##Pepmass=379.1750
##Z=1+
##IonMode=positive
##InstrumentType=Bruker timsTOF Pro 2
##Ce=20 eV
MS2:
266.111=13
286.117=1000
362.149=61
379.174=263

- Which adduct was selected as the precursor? [M+H]+
- Candidate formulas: C19H21F3N4O (+2.6 ppm), C21H27FO3S (+3.3 ppm), C13H26F4N4O2S (-9.4 ppm); 87 CHNOPSFCl formulas within 10 ppm
- Anyone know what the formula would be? C19H21F3N4O
- Determine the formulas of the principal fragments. 362.149 C19H19F3N3O+; 286.117 C13H15F3N3O+
- Number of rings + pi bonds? 10
- Identify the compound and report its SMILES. Cc1nc2c(c(C(F)(F)F)n1)CC(C(=O)NCCNc1ccccc1)CC2
- Name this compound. 2-methyl-N-[2-(phenylamino)ethyl]-4-(trifluoromethyl)-5,6,7,8-tetrahydroquinazoline-6-carboxamide
